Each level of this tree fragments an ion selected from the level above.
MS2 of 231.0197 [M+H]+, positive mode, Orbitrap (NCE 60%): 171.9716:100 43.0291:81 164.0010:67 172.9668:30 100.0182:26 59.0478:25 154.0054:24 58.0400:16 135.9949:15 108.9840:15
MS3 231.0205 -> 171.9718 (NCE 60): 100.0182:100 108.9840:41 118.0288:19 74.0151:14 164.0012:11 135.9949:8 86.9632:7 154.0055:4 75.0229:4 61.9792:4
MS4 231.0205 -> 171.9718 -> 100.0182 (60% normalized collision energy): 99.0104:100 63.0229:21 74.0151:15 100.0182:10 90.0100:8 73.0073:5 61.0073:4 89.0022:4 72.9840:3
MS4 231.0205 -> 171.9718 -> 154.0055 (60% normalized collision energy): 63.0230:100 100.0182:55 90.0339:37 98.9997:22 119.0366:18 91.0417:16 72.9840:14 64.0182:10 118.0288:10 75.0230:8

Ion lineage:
C8H9Cl2N4+ -(CH5N3)-> C7H4Cl2N+ -(Cl2H2)-> C7H2N+
1. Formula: C8H8Cl2N4
2. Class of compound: Benzenoids > Benzene and substituted derivatives > Halobenzenes
3. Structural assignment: c1(Cl)cccc(Cl)c1C=NN=C(N)N
4. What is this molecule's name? guanabenz
